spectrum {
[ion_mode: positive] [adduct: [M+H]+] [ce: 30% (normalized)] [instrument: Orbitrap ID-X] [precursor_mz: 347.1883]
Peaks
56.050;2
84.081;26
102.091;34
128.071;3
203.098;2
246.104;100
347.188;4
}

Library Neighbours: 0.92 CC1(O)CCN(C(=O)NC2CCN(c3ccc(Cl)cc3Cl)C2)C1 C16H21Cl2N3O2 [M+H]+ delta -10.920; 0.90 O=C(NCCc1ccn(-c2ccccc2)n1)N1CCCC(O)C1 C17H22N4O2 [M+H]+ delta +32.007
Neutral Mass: 346.1805
Candidate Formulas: C19H27N2O2P (0.0 ppm), C18H23FN4O2 (+1.5 ppm), C13H24ClFN8 (+4.0 ppm); 20 CHNOPSFCl formulas within 5 ppm
Formula: C18H23FN4O2
Precursor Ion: C18H24FN4O2+
Fragments: 246.104 C13H13FN3O+; 102.091 C5H12NO+; 84.081 C5H10N+
Smiles: CCCc1c(NC(=O)N2CCC(O)CC2)cnn1-c1cccc(F)c1
